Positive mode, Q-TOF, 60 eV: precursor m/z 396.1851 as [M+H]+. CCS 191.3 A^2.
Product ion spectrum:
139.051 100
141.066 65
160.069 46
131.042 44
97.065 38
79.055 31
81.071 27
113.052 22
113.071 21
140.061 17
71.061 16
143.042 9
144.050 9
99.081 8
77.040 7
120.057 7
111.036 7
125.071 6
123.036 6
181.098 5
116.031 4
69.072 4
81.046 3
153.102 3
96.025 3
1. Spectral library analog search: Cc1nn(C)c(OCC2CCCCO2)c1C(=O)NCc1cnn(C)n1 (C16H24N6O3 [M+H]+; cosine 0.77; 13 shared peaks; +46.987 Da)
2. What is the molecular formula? C18H23F2N5O3
3. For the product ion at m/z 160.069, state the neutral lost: C12H16N2O3
4. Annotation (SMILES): Cc1nn(C)c(OCC2CCCCO2)c1C(=O)NCc1nccc(C(F)F)n1
